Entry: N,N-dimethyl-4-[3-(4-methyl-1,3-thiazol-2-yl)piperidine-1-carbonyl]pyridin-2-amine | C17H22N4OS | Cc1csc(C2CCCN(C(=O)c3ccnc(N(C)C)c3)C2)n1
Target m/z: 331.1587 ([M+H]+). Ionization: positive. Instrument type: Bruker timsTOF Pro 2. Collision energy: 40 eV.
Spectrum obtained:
m/z                   Relative intensity    Annotation
79.0422               3                     C5H5N+
80.0502               6                     C5H6N+
94.0656               72                    C6H8N+
121.0765              100                   C7H9N2+
123.0923              2                     C7H11N2+
126.0379              3                     C6H8NS+
149.0718              57                    C8H9N2O+
151.0462              5                     C8H9NS+
151.0876              2                     C8H11N2O+
166.0712              26                    C9H12NS+
331.1603              7                     C17H23N4OS+
Collision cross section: 180.4
